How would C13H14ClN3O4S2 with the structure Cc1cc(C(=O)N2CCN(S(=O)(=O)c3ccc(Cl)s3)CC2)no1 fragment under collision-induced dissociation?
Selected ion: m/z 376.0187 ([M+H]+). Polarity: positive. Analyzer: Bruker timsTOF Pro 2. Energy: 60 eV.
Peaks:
<peaks>
72.9842 48
83.0607 48 C4H7N2+
84.0680 25 C4H8N2+
95.0605 23 C5H7N2+
104.9563 100
110.0241 76 C5H4NO2+
116.9563 31 C4H2ClS+
</peaks>
Ion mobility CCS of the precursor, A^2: 180.4
